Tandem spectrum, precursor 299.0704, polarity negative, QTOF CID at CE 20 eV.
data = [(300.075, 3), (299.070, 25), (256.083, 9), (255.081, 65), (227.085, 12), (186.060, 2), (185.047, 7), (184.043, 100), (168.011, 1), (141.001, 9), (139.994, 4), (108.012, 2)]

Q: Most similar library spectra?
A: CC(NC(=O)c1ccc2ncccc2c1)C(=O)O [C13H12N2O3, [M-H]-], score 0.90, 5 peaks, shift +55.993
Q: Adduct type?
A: [M-H]-
Q: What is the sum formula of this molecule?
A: C12H16N2O5S
Q: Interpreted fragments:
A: 255.081 C11H15N2O3S-; 227.085 C10H15N2O2S-; 184.043 C8H10NO2S-; 141.001 C6H5O2S-; 139.994 C6H4O2S-
Q: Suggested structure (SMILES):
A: CC(NC(=O)c1ccc(S(=O)(=O)N(C)C)cc1)C(=O)O
